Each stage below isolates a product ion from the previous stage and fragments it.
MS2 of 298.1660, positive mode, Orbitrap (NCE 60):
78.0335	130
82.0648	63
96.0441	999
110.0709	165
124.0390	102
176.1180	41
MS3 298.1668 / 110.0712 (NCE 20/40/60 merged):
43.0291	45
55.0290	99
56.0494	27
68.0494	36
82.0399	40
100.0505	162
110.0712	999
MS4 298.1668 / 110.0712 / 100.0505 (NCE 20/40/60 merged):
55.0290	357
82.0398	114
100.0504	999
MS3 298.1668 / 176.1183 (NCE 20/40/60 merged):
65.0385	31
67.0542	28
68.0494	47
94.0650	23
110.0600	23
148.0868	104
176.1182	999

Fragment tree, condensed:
C16H20N5O+, minus C11H12N2O gives C5H8N3+
C16H20N5O+, minus C6H6N2O gives C10H14N3+
Adduct	[M+H]+
Formula	C16H19N5O
Smiles	O=C(c1ccccn1)N1CCC(c2nnc3n2CCC3)CC1
